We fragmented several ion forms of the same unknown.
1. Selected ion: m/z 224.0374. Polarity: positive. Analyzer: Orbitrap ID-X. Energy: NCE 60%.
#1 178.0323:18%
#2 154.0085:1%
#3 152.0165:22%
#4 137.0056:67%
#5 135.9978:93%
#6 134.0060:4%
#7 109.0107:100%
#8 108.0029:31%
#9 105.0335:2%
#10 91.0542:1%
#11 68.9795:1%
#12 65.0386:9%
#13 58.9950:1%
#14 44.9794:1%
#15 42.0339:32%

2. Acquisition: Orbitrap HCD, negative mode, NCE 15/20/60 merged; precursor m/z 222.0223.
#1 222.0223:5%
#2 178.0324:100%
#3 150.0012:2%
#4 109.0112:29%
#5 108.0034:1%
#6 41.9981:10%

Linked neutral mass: 223.0301 from 224.0374 as [M+H]+, 223.0296 from 222.0223 as [M-H]-
Formula	C10H9NO3S
Fragments	from the [M-H]- precursor, 178.0324 C9H8NOS-, 41.9981 CNO-
Smiles	CC(C(=O)O)n1sc2ccccc2c1=O
